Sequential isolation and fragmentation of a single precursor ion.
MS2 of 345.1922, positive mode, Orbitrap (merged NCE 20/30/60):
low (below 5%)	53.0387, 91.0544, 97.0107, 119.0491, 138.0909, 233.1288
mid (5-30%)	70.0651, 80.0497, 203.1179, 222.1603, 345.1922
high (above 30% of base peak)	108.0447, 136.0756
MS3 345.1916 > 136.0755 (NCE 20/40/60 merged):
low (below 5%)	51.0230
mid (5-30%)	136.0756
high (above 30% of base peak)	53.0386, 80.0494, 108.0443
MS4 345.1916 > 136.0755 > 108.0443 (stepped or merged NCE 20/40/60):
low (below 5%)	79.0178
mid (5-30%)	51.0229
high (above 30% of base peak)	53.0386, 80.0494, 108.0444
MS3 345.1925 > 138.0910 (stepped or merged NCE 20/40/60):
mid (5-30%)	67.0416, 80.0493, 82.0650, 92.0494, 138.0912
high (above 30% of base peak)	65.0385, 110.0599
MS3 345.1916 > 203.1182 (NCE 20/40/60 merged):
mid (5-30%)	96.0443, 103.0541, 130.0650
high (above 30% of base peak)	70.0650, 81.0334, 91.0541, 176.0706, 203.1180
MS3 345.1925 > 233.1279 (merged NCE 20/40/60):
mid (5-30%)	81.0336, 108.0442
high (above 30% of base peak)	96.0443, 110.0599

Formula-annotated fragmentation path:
C18H25N4O3+ -(C10H15N3O2)-> C8H10NO+ -(C2H4)-> C6H6NO+
C18H25N4O3+ -(C10H13N3O2)-> C8H12NO+
C18H25N4O3+ -(C6H10N2O2)-> C12H15N2O+
C18H25N4O3+ -(C5H8N2O)-> C13H17N2O2+
1. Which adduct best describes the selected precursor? [M+H]+
2. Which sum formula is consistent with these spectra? C18H24N4O3
3. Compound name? 3-{1-[(6-ETHOXYPYRIDIN-3-YL)METHYL]PYRROLIDIN-3-YL}-1-[(FURAN-2-YL)METHYL]UREA
4. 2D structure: CCOc1ccc(CN2CCC(NC(=O)NCc3ccco3)C2)cn1
